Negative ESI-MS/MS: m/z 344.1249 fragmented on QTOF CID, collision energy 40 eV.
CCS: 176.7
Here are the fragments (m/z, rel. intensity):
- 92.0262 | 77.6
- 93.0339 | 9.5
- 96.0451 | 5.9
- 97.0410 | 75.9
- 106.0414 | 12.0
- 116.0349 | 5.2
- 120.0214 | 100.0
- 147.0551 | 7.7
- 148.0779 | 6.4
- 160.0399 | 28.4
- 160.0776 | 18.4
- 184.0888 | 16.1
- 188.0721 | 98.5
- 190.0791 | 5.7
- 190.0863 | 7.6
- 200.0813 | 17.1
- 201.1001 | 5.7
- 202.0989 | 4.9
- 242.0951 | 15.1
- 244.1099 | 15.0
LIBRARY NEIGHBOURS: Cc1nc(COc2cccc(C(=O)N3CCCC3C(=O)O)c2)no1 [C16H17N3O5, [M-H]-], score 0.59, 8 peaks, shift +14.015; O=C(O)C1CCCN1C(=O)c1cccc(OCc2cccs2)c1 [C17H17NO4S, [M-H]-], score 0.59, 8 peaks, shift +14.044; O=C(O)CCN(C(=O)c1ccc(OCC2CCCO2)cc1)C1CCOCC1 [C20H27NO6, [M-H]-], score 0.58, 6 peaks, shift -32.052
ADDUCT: [M-H]-
FORMULA: C17H19N3O5
FRAGMENTS: 242.0951 C13H12N3O2-, 188.0721 C11H10NO2-, 160.0776 C10H10NO-, 160.0399 C9H6NO2-, 97.0410 C4H5N2O-
SMILES: c1cc(OCc2noc(CC)n2)ccc1C(=O)N1CCCC1C(=O)O
